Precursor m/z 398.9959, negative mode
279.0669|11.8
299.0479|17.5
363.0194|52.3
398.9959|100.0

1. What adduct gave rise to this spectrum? [M+Cl]-
2. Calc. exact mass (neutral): 364.0279
3. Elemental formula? C12H20Cl4N2O2
4. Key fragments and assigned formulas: 363.0194 C12H19Cl4N2O2-, 299.0479 C11H18Cl3N2O-, 279.0669 C11H17Cl2N2O2-
5. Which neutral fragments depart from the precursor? ClH (hydrogen chloride) to 363.0194
6. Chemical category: Organic acids and derivatives > Carboxylic acids and derivatives > Carboxylic acid derivatives
7. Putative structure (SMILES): O=C(NCCCCCCCCNC(=O)C(Cl)Cl)C(Cl)Cl
8. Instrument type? Orbitrap ID-X
9. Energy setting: NCE 15
